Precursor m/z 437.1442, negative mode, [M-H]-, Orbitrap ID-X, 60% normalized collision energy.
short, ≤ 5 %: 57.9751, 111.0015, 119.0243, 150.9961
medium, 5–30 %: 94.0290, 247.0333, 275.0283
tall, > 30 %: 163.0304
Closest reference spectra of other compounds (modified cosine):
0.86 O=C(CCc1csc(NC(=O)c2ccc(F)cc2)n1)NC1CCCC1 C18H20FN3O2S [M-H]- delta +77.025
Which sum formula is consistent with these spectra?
C23H23FN4O2S
Q: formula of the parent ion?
C23H22FN4O2S-
functional_groups:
amide; aniline nitrogen; benzene ring; piperazine; thiazole; aryl fluoride
Compound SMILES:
c1(F)ccc(C(=O)Nc2nc(CCC(=O)N3CCN(c4ccccc4)CC3)cs2)cc1
